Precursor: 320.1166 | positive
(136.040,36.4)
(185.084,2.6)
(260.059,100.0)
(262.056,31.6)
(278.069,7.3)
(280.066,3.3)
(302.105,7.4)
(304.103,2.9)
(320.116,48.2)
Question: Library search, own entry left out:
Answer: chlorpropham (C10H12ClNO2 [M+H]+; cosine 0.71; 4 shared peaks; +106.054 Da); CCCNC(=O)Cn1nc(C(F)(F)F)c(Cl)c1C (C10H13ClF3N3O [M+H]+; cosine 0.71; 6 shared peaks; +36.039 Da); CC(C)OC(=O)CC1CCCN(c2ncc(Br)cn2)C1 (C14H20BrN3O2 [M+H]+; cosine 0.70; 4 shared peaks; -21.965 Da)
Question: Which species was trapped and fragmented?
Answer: [M+H]+
Question: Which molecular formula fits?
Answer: C16H18ClN3O2
Question: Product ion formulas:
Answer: 302.105 C16H17ClN3O+; 260.059 C13H11ClN3O+; 136.040 C7H6NO2+
Question: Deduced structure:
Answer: Cc1ccc(C(=O)Nc2cccc(Cl)c2NC(C)C)c(=O)[nH]1
Question: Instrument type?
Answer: Bruker timsTOF Pro 2
Question: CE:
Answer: 20 eV
Question: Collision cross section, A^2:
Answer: 170.4
